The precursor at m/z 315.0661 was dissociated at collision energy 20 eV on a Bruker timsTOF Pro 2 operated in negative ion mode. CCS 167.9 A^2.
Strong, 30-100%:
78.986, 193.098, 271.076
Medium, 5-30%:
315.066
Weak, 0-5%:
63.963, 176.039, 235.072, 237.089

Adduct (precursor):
[M-H]-
Formula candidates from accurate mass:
C12H22ClFO2S2 (0.0 ppm), C8H13ClN10S (0.0 ppm), C12H16N2O6S (+1.5 ppm); 76 CHNOPSFCl formulas within 10 ppm
Identify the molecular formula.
C12H16N2O6S
Precursor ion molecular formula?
C12H15N2O6S-
What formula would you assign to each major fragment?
271.076 C11H15N2O4S-; 193.098 C10H13N2O2-; 78.986 CH3O2S-
Does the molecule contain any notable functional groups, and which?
carboxylic acid, amide, sulfonamide, pyrrolidine, furan
Putative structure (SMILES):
CS(=O)(=O)N1CCCC1C(=O)NCc1ccc(C(=O)O)o1
